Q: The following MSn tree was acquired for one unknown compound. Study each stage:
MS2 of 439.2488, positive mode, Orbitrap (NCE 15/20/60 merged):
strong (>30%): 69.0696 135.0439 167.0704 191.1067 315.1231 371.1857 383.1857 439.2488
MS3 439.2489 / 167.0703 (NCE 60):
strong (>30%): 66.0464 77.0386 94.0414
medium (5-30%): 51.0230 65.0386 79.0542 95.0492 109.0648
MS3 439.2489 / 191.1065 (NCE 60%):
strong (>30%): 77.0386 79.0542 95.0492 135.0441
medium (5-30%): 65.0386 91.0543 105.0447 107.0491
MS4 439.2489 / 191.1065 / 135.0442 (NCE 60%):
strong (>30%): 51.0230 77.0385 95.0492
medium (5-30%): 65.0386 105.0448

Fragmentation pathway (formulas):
C27H35O5+, minus C18H24O2 gives C9H11O3+
C27H35O5+, minus C15H20O3 gives C12H15O2+, minus C4H8 gives C8H7O2+
Question: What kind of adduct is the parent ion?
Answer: [M+H]+
Question: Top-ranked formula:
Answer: C27H34O5
Question: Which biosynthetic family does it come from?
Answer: Shikimates and Phenylpropanoids; Isoflavonoids; Isoflavanones
Question: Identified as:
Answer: Licorisoflavan A
Question: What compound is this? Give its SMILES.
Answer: COc1cc2c(c(OC)c1CC=C(C)C)CC(c1ccc(O)c(CC=C(C)C)c1O)CO2
Question: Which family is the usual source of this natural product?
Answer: Fabaceae
